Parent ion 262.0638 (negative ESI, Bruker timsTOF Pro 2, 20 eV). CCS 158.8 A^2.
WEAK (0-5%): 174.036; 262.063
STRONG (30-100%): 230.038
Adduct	[M-H]-
Neutral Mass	263.0706
Formula	C12H10FN3O3
Fragments	230.038 C11H5FN3O2-
Name	methyl 4-(3-fluorobenzamido)-1H-pyrazole-3-carboxylate
Smiles	c1(C(=O)OC)n[nH]cc1NC(=O)c1cccc(F)c1
